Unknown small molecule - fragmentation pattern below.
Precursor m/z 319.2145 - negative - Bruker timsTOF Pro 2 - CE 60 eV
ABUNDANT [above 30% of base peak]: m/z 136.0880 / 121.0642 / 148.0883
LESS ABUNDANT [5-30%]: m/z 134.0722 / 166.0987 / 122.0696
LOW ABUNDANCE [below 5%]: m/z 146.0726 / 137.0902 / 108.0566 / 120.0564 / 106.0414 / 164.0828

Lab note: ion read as [M-H]-, so M = 319.2145 + 1.0073 = 320.2218 Da.
12 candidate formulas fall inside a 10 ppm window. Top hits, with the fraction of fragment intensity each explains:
C17H28N4O2 +1.7 ppm, 96%
C10H25FN10O +6.5 ppm, 76%
C15H27F3N4 +9.4 ppm, 77%
C12H26F2N8 -9.6 ppm, 76%
Final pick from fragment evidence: C17H28N4O2, at +1.7 ppm, RDBE 6.
Formulas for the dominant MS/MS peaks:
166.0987 C8H12N3O-, loss of C9H15NO
148.0883 C8H10N3-, loss of C9H17NO2
146.0726 C8H8N3-, loss of C9H19NO2
136.0880 C7H10N3-, loss of C10H17NO2
134.0722 C7H8N3-, loss of C10H19NO2
121.0642 C8H9O-, loss of C9H18N4O
Annotated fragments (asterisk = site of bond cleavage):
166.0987 *Cc1nnc(C2CCOCC2)[nH]1
Candidate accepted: CC1(C)CCCCC1NC(=O)Cc1nnc(C2CCOCC2)[nH]1, C17H28N4O2.
